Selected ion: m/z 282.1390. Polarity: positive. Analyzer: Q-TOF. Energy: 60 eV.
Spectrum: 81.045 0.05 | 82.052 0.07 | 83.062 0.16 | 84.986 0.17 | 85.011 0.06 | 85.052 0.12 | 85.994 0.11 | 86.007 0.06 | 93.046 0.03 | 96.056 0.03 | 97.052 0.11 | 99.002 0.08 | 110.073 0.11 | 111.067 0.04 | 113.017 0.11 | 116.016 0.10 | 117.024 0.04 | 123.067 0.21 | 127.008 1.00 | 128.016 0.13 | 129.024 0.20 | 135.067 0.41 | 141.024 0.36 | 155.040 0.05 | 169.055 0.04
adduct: [M+H]+
formula: C12H19N5OS
smiles: C=CCn1c(N)nnc1SCC(=O)NCC1CCC1
